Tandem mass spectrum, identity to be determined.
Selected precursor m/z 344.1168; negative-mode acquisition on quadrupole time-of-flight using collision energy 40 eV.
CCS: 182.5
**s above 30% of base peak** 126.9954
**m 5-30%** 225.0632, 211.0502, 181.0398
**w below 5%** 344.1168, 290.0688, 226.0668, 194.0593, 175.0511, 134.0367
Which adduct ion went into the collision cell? [M-H]-. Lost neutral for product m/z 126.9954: C12H15N3O. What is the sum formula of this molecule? C18H20ClN3O2. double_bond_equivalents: 10. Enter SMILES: Cn1nc2c(c1NC(=O)c1c(Cl)cccc1OCC1CC1)CCC2.
